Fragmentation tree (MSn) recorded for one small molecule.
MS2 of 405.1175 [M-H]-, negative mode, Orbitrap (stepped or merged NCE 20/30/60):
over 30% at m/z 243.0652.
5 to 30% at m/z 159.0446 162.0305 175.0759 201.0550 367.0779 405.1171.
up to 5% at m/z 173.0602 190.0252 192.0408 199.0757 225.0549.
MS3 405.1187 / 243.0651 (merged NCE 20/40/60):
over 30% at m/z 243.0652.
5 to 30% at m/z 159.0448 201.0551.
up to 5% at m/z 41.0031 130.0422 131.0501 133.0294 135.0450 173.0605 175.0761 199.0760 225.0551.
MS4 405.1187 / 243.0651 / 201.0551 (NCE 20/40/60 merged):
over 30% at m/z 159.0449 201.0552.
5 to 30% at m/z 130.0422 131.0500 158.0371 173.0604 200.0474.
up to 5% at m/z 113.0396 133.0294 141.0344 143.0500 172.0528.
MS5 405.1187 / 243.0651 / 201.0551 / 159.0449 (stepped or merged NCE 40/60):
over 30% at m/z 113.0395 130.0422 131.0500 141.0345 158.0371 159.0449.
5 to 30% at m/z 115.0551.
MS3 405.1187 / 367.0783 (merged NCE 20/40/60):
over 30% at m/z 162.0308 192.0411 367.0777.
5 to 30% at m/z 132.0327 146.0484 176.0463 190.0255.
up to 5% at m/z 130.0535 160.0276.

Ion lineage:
C20H21O9-, minus C6H10O5 gives C14H11O4-, minus C2H2O gives C12H9O3-, minus C2H2O gives C10H7O2-
{"formula": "C20H22O9", "class": "Stilbenes / Stilbene glycosides", "smiles": "c1(O)cc(C=Cc2ccc(O)c(O)c2)cc(OC2OC(CO)C(O)C(O)C2O)c1", "name": "Astringin", "main_family": "Pinaceae"}
